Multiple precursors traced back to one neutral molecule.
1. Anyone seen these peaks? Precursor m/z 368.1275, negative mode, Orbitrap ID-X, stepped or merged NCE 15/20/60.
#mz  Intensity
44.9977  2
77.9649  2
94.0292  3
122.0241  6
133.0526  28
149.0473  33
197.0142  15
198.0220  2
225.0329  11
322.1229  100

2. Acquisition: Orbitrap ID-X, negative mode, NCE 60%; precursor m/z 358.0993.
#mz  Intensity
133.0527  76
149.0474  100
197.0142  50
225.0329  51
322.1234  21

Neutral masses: 323.1293 from 368.1275 as [M+HCOO]-, 323.1299 from 358.0993 as [M+Cl]-.
Formula	C15H21N3O3S
Fragments	from the [M+Cl]- precursor, 322.1234 C15H20N3O3S-
Smiles	CC(=O)Nc1ccc(S(=O)(=O)N2CC(N3CCCC3)C2)cc1
